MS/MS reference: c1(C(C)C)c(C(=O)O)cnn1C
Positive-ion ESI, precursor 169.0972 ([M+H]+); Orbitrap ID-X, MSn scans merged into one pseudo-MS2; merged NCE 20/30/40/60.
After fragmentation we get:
Large [30-100%]: 83.060 [C4H7N2+] 109.039 [C5H5N2O+] 169.097 [C8H13N2O2+]
Medium [5-30%]: 41.038 [C3H5+] 42.034 125.107 [C7H13N2+] 127.050 [C5H7N2O2+]
Small [0-5%]: 43.054 [C3H7+]
